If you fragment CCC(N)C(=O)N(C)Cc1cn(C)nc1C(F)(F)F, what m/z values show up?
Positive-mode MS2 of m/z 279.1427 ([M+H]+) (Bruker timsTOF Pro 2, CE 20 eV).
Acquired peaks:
DOMINANT: [163.048 [C6H6F3N2+]]
INTERMEDIATE: [279.143 [C11H18F3N4O+], 220.106 [C9H13F3N3+], 194.091 [C7H11F3N3+]]
CCS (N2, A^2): 158.6
